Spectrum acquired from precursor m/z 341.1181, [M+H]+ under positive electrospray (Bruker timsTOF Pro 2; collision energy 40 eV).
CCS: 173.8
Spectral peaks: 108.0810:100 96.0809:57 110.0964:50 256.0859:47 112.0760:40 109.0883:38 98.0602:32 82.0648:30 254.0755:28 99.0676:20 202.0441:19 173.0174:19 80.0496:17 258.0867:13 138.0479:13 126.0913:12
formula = C15H18ClFN4O2
smiles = OC1(Cn2ccnn2)CCN(CCOc2ccc(F)cc2Cl)C1
